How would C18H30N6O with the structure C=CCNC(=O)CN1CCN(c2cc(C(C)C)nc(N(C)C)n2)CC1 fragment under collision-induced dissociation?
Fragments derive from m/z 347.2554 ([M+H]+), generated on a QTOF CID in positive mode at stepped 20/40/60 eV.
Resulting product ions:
msms <- data.frame(MZ = c(95.060, 150.102, 164.117, 177.116, 179.133, 181.146, 191.130, 192.138, 193.145, 205.145, 207.161, 217.145, 233.176, 262.203, 347.256),
  height = c(8.3, 4.2, 9.7, 2.5, 2.6, 6.2, 8.0, 6.6, 10.4, 2.6, 47.6, 2.6, 11.3, 10.6, 100.0),
  annotation = c("C5H7N2+", "C8H12N3+", "C9H14N3+", "C9H13N4+", NA, "C9H17N4+", "C10H15N4+", NA, "C10H17N4+", "C11H17N4+", "C11H19N4+", "C12H17N4+", "C13H21N4+", "C14H24N5+", "C18H31N6O+"))
CCS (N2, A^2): 196.4
